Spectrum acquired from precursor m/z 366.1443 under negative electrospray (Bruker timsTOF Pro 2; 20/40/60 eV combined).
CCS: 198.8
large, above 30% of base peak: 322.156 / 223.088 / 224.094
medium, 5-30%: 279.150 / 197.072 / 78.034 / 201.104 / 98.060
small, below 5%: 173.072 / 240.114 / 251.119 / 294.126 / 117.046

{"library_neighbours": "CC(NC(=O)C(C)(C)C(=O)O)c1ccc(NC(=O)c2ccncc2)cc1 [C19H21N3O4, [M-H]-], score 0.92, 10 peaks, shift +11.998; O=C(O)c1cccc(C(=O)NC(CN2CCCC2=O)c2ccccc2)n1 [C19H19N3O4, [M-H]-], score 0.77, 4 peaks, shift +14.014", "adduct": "[M-H]-", "candidate_formulas": "C14H22N7O3P (-1.6 ppm), C17H25ClF3NO2 (-2.8 ppm), C20H21N3O4 (-4.4 ppm), C18H26FN3S2 (-9.9 ppm); 77 CHNOPSFCl formulas within 10 ppm", "formula": "C20H21N3O4", "precursor_ion": "C20H20N3O4-", "neutral_losses": "CO2 (carbon dioxide) to 322.156", "smiles": "CC(NC(=O)C1(C(=O)O)CCC1)c1ccc(NC(=O)c2ccncc2)cc1"}
